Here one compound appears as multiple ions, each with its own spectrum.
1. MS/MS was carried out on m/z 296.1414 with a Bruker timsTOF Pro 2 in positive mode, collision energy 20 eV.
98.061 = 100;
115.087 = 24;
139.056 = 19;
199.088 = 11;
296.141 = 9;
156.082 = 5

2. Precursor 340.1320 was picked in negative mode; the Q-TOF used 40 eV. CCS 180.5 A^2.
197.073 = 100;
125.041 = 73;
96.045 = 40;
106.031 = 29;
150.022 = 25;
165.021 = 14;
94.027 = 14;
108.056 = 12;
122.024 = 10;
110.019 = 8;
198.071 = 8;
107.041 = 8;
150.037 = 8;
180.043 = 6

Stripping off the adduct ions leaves 295.1341 from 296.1414 as [M+H]+, 295.1338 from 340.1320 as [M+HCOO]-.
Write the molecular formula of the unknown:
C14H18FN3O3
Label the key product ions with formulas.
from the [M+HCOO]- precursor, 197.073 C9H10FN2O2-; 125.041 C7H6FO-; 122.024 C6H4NO2-; 108.056 C5H6N3-; 96.045 C5H6NO-
Top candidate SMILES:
COc1cc(F)cc(CNC(=O)NC2CC(=O)N(C)C2)c1
What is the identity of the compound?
1-[(3-fluoro-5-methoxyphenyl)methyl]-3-(1-methyl-5-oxopyrrolidin-3-yl)urea
